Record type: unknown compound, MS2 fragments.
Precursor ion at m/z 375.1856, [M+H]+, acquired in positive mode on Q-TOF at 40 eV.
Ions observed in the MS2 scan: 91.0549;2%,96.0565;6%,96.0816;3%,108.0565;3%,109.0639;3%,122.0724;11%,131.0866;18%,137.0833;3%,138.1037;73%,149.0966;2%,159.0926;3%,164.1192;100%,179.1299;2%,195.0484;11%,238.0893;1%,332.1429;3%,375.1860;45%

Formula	C19H26N4O2S
Smiles	CC(NS(=O)(=O)c1ccc2c(c1)CCCC2)c1nnc2n1CCCCC2
